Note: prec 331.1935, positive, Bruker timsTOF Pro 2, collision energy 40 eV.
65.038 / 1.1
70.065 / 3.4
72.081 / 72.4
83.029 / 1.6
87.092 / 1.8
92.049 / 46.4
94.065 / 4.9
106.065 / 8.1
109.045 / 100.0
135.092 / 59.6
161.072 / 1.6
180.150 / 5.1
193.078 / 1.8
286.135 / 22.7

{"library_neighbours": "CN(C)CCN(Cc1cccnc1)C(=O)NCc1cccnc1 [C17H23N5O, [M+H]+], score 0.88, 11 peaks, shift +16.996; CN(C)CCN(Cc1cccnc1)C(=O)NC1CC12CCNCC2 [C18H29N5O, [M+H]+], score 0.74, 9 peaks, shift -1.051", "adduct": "[M+H]+", "formula": "C18H23FN4O", "precursor_ion": "C18H24FN4O+", "diagnostic_ions": "109.045 = fluorobenzyl", "smiles": "CN(C)CCN(Cc1cccnc1)C(=O)NCc1ccccc1F"}
